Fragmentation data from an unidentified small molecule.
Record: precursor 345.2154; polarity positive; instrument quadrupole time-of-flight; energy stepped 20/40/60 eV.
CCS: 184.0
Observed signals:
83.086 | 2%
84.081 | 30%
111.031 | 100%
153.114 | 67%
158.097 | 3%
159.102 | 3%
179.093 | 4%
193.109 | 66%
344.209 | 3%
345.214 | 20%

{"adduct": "[M+H]+", "formula": "C16H24N8O", "smiles": "C1CCC(n2cncn2)CN1C(=O)Nc1ncn(C2CCCCC2)n1"}
